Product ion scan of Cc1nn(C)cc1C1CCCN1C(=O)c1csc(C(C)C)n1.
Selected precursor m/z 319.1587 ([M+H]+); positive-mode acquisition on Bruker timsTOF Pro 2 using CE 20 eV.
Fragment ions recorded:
mz,intensity,formula
149.108,159,C9H13N2+
154.033,596,C7H8NOS+
172.043,34,
223.091,999,C11H15N2OS+
